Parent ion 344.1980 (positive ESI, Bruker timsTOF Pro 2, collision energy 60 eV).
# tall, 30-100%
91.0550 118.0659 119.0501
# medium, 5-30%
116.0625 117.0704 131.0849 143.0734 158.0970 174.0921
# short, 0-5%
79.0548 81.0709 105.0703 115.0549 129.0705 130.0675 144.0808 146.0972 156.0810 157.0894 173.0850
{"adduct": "[M+H]+", "formula": "C19H25N3O3", "smiles": "Cc1ccc(-c2nc(CCNC(=O)NC3CCC(O)CC3)co2)cc1", "name": "1-(4-hydroxycyclohexyl)-3-{2-[2-(4-methylphenyl)-1,3-oxazol-4-yl]ethyl}urea"}
